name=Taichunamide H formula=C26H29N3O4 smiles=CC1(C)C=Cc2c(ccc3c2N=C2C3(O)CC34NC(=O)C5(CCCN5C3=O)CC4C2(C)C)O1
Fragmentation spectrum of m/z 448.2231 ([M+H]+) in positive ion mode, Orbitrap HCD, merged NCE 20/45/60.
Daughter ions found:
(448.2232 100) = C26H30N3O4+
(430.2127 8) = C26H28N3O3+
(385.1913 24) = C25H25N2O2+
(380.1605 8) = C21H22N3O4+
(379.1527 5) = C21H21N3O4+
(357.1601 9) = C23H21N2O2+
(227.0944 6) = C14H13NO2+
(215.0945 6) = C13H13NO2+
(214.0867 23) = C13H12NO2+
(212.0712 9) = C13H10NO2+
(200.0710 6) = C12H10NO2+
(199.0631 11) = C12H9NO2+
(196.0760 10) = C13H10NO+
(165.0662 18) = C8H9N2O2+
(152.0582 8) = C7H8N2O2+
(137.0711 5) = C7H9N2O+
